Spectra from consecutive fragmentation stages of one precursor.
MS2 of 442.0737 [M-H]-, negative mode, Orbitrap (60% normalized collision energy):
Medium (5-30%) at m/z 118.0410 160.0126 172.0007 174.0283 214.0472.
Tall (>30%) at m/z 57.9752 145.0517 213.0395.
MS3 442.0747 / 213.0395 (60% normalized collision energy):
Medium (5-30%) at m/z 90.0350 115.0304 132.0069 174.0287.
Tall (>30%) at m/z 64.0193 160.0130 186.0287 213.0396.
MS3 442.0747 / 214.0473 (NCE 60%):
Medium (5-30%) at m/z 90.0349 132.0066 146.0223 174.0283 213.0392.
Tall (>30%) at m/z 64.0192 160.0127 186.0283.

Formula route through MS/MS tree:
C16H15F3N7OS2-, minus C8H11N3OS2 gives C8H4F3N4-
{"formula": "C16H16F3N7OS2", "smiles": "CCC(=O)N(c1nnc(Sc2nn3c(C(F)(F)F)nnc3c(C)c2C)s1)C1CC1"}
